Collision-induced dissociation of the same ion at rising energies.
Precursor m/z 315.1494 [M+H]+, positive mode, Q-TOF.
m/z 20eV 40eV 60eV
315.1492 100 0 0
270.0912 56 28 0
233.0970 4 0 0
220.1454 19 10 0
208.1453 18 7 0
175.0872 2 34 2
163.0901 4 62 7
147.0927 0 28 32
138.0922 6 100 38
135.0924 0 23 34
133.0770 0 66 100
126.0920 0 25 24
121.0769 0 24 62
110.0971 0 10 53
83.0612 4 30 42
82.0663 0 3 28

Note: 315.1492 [C13H23N4O3S+] is the top peak at low CE, replaced by 133.0770 [C8H9N2+] once the energy is high.
Fragments	270.0912 C11H16N3O3S+, 220.1454 C12H18N3O+, 208.1453 C11H18N3O+, 175.0872 C10H11N2O+, 163.0901 C6H15N2OS+, 147.0927 C9H11N2+, 138.0922 C8H12NO+, 135.0924 C8H11N2+
Formula	C13H22N4O3S
Smiles	CCN1C(=O)CCC(CNS(C)(=O)=O)C1c1nccn1C
